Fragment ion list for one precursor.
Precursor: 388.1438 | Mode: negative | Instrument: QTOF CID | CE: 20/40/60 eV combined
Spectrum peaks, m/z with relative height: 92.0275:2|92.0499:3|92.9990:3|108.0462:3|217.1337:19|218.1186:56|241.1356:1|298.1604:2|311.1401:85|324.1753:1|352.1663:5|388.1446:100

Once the [M-H]- adduct is accounted for, M = 388.1438 + 1.0073 = 389.1511 Da.
Accurate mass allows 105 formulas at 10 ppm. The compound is C20H24ClN3O3 (+1.2 ppm, 10 rings plus double bonds).
MS2 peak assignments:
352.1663 C20H22N3O3-, loss of hydrogen chloride (ClH)
311.1401 C18H19N2O3-, loss of C2H4ClN
217.1337 C13H17N2O-, loss of C7H6ClNO2
92.0499 C6H6N-, loss of C14H17ClN2O3
Bond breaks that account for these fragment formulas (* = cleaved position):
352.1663 *c1onc(C)c1CCC(=O)Nc1ccc(C(=O)N2CCCCCC2)cc1
217.1337 *Nc1ccc(C(=O)N2CCCCCC2)cc1
92.0499 *Nc1ccc(*)cc1
Candidate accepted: C(=O)(CCc1c(C)noc1Cl)Nc1ccc(C(=O)N2CCCCCC2)cc1, C20H24ClN3O3.
